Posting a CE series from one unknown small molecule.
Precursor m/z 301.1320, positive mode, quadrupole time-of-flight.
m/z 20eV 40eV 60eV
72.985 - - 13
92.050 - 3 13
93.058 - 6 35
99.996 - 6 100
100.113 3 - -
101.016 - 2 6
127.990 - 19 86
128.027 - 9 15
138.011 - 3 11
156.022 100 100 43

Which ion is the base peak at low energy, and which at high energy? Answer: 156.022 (C7H7ClNO+) and 99.996 (C4H3ClN+), respectively.
{"adduct": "[M+H]+", "fragments": "156.022 C7H7ClNO+; 138.011 C7H5ClN+; 128.027 C6H7ClN+; 127.990 C5H3ClNO+; 99.996 C4H3ClN+; 93.058 C6H7N+; 92.050 C6H6N+", "formula": "C14H21ClN2O3", "smiles": "CCn1cc(Cl)cc1C(=O)N(CC(=O)O)CC(C)(C)C", "name": "2-[1-(4-chloro-1-ethyl-1H-pyrrol-2-yl)-N-(2,2-dimethylpropyl)formamido]acetic acid"}
